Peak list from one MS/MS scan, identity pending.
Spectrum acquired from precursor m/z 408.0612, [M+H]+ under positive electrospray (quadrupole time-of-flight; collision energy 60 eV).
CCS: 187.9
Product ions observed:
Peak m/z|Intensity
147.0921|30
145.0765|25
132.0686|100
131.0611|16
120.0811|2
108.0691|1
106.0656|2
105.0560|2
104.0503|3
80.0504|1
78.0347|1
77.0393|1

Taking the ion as [M+H]+, the neutral mass is 408.0612 - 1.0073 = 407.0539 Da.
Tolerance 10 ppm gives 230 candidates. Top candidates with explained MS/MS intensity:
C15H10F5N3O5 -0.3 ppm, 100%
C15H13N5O7S +0.9 ppm, 100%
C18H18ClN3O2S2 +2.5 ppm, 100%
Tied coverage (C18H18ClN3O2S2 / C15H10F5N3O5). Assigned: C18H18ClN3O2S2 | +2.5 ppm | RDBE 11
Sub-formulas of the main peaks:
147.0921 C9H11N2+, loss of C9H8ClNO2S2
145.0765 C9H9N2+, loss of C9H10ClNO2S2
132.0686 C8H8N2+, loss of C10H11ClNO2S2
131.0611 C8H7N2+, loss of C10H12ClNO2S2
Annotated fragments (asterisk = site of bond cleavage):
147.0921 *C(c1nccc(C)n1)C1CC1
145.0765 *C(c1nccc(C)n1)C1CC1
132.0686 *c1ccnc(C(*)C2CC2)n1
131.0611 *c1ccnc(C(*)C2CC2)n1
Correct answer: c1(S(=O)(=O)NC(c2nccc(C)n2)C2CC2)c(C)sc2ccc(Cl)cc12 with formula C18H18ClN3O2S2
